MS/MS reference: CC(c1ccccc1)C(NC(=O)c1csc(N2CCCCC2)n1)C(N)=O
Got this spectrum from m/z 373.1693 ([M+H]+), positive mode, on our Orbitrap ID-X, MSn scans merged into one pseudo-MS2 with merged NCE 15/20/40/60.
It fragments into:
strong (>30%): 213.069 328.148
medium (5-30%): 69.070 84.081 96.081 126.037 167.064 356.142 373.169
weak (<5%): 55.054 79.054 83.990 91.054 108.081 134.084
